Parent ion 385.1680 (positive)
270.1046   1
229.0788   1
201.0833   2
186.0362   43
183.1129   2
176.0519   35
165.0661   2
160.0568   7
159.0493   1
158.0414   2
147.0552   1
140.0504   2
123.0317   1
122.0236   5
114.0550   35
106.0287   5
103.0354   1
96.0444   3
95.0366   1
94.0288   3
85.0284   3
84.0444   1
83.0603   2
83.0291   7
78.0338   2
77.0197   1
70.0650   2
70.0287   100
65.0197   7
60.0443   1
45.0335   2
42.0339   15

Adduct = [M+H]+
Formula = C17H22F2N4O4
Fragments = 186.0362 C8H6F2NO2+, 114.0550 C5H8NO2+, 70.0287 C3H4NO+, 65.0197 C2H3F2+, 42.0339 C2H4N+
Smiles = O=C(c1ccnc(OCC(F)F)c1)N1CCN(C(=O)N2CCOCC2)CC1
Instrument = Orbitrap ID-X
Collision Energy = NCE 60
